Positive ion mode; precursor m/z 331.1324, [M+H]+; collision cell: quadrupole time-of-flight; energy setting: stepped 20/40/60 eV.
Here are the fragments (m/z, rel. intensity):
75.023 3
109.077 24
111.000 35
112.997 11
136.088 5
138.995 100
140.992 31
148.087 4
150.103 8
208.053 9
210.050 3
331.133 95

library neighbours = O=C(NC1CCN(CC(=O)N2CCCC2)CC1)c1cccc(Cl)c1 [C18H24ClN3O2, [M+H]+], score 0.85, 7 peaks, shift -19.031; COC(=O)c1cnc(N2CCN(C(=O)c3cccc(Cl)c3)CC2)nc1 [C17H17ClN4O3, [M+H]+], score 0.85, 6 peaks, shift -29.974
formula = C17H19ClN4O
smiles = Cc1cnc(C)c(N2CCN(C(=O)c3ccc(Cl)cc3)CC2)n1
name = 3-[4-(4-chlorobenzoyl)piperazin-1-yl]-2,5-dimethylpyrazine
